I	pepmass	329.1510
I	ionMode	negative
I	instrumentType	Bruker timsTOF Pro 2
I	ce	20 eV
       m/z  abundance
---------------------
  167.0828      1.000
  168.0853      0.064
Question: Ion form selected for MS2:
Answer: [M-H]-
Question: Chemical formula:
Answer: C18H22N2O4
Question: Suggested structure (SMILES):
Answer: Cc1noc(C(C)C)c1C(=O)NCC(C)(C(=O)O)c1ccccc1
